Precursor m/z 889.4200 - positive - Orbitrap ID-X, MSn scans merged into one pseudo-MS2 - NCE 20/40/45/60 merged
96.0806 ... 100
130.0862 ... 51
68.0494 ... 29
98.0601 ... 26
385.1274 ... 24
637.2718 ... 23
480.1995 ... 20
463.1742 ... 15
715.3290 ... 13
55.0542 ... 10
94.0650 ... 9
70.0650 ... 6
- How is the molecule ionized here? [M+H]+
- What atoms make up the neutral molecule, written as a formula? C49H54F2N8O6
- Likely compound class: Fluorenes
- Common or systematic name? Ledipasvir
- Report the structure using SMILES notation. O=C(NC(C(=O)N1C2CCC(C2)C1c1nc2ccc(-c3ccc4c(c3)C(F)(F)c3cc(-c5cnc(C6CC7(CC7)CN6C(=O)C(NC(=O)OC)C(C)C)[nH]5)ccc3-4)cc2[nH]1)C(C)C)OC
